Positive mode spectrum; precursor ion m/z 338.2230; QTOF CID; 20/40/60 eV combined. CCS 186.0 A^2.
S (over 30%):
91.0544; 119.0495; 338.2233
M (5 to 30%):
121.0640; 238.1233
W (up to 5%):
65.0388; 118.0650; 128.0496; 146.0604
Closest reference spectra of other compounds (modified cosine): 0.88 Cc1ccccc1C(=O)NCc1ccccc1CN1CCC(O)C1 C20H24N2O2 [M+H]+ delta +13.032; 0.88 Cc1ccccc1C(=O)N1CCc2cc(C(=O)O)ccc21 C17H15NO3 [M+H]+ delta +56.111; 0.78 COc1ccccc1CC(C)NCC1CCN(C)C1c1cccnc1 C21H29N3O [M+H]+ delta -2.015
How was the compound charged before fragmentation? [M+H]+
What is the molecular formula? C21H27N3O
MS2 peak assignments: 238.1233 C16H16NO+; 146.0604 C9H8NO+; 121.0640 C8H9O+; 119.0495 C8H7O+; 91.0544 C7H7+
Can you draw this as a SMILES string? Cc1cccc(C(=O)Nc2ccc(CCN3CCN(C)CC3)cc2)c1
Proper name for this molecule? 3-methyl-N-{4-[2-(4-methylpiperazin-1-yl)ethyl]phenyl}benzamide
